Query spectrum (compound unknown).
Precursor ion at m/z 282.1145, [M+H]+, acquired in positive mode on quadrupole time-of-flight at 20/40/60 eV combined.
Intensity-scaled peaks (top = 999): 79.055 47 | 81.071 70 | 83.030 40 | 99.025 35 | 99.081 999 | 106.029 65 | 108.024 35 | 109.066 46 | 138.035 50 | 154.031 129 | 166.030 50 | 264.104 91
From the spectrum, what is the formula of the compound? C14H16FNO4. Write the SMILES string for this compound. CC1CC(C)C(C(=O)Nc2cc(C(=O)O)ccc2F)O1.
